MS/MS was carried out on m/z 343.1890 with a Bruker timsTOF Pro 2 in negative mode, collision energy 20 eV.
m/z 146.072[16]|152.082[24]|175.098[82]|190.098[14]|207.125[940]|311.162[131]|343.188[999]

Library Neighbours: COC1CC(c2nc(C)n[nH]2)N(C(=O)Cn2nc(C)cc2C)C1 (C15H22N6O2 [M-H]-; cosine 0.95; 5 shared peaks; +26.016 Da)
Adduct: [M-H]-
Candidate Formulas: C17H24N6O2 (+0.6 ppm), C16H29ClN4O2 (-4.7 ppm), C10H29FN8S2 (+6.4 ppm), C13H30ClFN4O3 (-8.0 ppm), C14H28N6O2S (-9.2 ppm); 37 CHNOPSFCl formulas within 10 ppm
Formula: C17H24N6O2
Smiles: COC1CC(c2nc(C3CC3)n[nH]2)N(C(=O)Cn2nc(C)cc2C)C1
